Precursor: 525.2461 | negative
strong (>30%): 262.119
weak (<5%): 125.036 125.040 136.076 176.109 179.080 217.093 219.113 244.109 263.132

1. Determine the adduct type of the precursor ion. [2M-H]-
2. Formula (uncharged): C13H17N3O3
3. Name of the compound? N-(1-carbamoylcyclopropyl)-2-hydroxy-6-(propan-2-yl)pyridine-4-carboxamide
4. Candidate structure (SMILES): CC(C)c1cc(C(=O)NC2(C(N)=O)CC2)cc(O)n1
5. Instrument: Bruker timsTOF Pro 2
6. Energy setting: 40 eV
7. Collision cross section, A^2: 279.0
